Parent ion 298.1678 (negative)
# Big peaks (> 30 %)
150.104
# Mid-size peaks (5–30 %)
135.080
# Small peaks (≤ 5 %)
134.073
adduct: [M-H]-
formula: C16H21N5O
smiles: Cc1cccc(CNC(=O)Nc2cnc(C(C)(C)C)nc2)n1
name: 1-(2-tert-butylpyrimidin-5-yl)-3-[(6-methylpyridin-2-yl)methyl]urea
instrument: Bruker timsTOF Pro 2
collision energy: 40 eV
ccs: 185.6
